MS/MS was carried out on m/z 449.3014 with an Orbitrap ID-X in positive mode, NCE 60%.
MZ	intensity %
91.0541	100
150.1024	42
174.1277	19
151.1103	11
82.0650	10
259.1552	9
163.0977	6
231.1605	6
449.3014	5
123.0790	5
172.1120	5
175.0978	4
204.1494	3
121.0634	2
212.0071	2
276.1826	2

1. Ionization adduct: [M+H]+
2. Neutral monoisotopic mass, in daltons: 448.2951
3. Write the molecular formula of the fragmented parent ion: C26H37N6O+
4. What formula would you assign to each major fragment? 259.1552 C14H19N4O+; 231.1605 C13H19N4+; 174.1277 C12H16N+; 163.0977 C8H11N4+; 151.1103 C8H13N3+; 150.1024 C8H12N3+; 91.0541 C7H7+; 82.0650 C5H8N+
5. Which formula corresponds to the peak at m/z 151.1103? C8H13N3+
6. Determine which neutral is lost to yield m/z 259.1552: C12H18N2
7. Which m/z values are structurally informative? 91.0541 = benzyl/tropylium
8. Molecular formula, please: C26H36N6O
9. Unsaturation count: 12
10. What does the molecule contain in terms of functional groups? amide; tertiary amine; aniline nitrogen; benzene ring; piperidine; pyrrolidine; pyrimidine
11. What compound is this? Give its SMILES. O=C(NC1CCN(Cc2ccccc2)CC1)C1CCN(c2cncnc2N2CCCC2)CC1
12. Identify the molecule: N-(1-BENZYLPIPERIDIN-4-YL)-1-[4-(PYRROLIDIN-1-YL)PYRIMIDIN-5-YL]PIPERIDINE-4-CARBOXAMIDE
